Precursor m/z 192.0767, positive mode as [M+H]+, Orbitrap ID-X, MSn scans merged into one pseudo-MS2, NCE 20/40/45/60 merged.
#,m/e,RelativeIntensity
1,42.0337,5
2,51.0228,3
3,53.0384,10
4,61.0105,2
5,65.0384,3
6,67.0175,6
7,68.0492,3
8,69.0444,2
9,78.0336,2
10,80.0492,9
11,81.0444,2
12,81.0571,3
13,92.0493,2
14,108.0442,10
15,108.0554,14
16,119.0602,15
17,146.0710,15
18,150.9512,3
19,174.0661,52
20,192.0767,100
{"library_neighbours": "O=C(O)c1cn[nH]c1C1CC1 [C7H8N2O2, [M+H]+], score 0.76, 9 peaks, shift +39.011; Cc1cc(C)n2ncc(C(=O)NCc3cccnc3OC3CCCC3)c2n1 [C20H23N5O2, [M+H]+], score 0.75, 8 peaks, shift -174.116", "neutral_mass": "191.0695", "candidate_formulas": "C9H9N3O2 (-0.3 ppm)", "formula": "C9H9N3O2", "fragments": "174.0661 C9H8N3O+, 146.0710 C8H8N3+", "smiles": "Cc1nc2ccnn2c(C)c1C(=O)O"}
